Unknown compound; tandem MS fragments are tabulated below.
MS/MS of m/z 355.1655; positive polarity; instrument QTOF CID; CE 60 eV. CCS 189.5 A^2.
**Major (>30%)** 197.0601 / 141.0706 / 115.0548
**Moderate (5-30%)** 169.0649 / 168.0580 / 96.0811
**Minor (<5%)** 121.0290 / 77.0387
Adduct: [M+H]+
Neutral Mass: 354.1580
Formula: C20H22N2O4
Smiles: NC(=O)CC1(O)CCCN(C(=O)c2ccc(Oc3ccccc3)cc2)C1
Name: 2-[3-hydroxy-1-(4-phenoxybenzoyl)piperidin-3-yl]acetamide
